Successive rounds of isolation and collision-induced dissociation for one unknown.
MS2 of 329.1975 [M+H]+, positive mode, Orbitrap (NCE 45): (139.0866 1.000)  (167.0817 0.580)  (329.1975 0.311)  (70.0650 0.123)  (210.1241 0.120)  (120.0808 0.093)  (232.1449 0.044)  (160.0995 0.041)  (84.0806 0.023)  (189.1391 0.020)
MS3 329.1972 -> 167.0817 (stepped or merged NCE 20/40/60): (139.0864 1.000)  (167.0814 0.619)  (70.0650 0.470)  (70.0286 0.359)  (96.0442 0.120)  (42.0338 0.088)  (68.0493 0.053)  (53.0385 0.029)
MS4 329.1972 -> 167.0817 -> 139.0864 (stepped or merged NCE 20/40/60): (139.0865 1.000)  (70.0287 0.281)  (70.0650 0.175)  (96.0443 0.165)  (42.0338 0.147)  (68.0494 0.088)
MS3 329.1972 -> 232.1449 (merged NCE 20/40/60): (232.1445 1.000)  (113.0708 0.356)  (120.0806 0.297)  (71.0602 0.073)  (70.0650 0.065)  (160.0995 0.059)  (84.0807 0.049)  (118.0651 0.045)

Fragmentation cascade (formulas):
C18H25N4O2+ -(C10H14N2)-> C8H11N2O2+ -(CO)-> C7H11N2O+
C18H25N4O2+ -(C5H7NO)-> C13H18N3O+
Neutral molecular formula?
C18H24N4O2
Structure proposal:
O=C1C2CCCN2C(=O)N1CCN1CCN(c2ccccc2)CC1
Putative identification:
2-[2-(4-phenyl-1-piperazinyl)ethyl]tetrahydro-1H-pyrrolo[1,2-c]imidazole-1,3(2H)-dione
